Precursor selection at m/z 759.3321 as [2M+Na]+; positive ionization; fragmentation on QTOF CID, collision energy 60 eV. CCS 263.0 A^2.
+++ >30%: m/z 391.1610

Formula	C19H23F3N2O2
